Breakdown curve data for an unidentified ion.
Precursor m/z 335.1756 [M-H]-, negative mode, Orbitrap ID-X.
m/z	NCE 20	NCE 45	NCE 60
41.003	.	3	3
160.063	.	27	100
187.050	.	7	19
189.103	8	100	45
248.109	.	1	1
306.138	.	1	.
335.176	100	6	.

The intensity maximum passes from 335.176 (C21H23N2O2-) at low energy to 160.063 (C9H8N2O-) at high energy.
Question: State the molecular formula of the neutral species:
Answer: C21H24N2O2
Question: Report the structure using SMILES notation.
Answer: CCN1C(=O)CCc2cc(NC(=O)CCCc3ccccc3)ccc21
